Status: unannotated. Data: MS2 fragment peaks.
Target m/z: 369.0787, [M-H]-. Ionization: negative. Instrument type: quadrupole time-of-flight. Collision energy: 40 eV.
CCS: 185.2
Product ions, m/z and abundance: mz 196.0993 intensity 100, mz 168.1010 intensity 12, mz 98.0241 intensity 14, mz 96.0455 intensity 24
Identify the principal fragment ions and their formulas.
196.0993 C10H14NO3-; 98.0241 C4H4NO2-; 96.0455 C5H6NO-
Assign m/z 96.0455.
C5H6NO-
Molecular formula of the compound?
C17H20Cl2N2O3
Output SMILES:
CC(NC(=O)C1CC(=O)N(c2cc(Cl)cc(Cl)c2)C1)C1CCCO1
